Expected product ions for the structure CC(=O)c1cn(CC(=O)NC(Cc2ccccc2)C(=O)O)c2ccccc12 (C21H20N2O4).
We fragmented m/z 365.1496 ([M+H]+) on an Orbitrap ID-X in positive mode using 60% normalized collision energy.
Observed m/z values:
43.018 Th / 0.058 <C2H3O+> | 130.065 Th / 1.000 <C9H8N+> | 172.076 Th / 0.181 <C11H10NO+> | 185.071 Th / 0.030 <C11H9N2O+> | 186.079 Th / 0.071 <C11H10N2O+>
